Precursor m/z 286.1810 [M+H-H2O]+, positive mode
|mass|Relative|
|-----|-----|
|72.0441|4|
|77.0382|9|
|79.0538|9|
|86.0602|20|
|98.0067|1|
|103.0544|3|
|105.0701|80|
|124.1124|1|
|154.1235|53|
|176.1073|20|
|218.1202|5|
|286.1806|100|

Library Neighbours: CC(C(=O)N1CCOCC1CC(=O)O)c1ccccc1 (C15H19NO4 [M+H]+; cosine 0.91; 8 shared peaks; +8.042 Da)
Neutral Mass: 303.1834
Candidate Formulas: C18H25NO3 (+2.8 ppm), C16H22FN5 (-5.4 ppm), C13H23F2N5O (-9.2 ppm); 12 CHNOPSFCl formulas within 10 ppm
Formula: C18H25NO3
Precursor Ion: C18H24NO2+
Fragments: 176.1073 C11H14NO+; 154.1235 C9H16NO+; 105.0701 C8H9+; 103.0544 C8H7+; 86.0602 C4H8NO+; 79.0538 C6H7+; 77.0382 C6H5+; 72.0441 C3H6NO+
Diagnostic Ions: 77.0382 = phenyl
Smiles: Cc1ccccc1CC(=O)N1CCOCC1C1CCCC1O
Instrument: Bruker timsTOF Pro 2
Collision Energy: stepped 20/40/60 eV
Ccs: 163.2
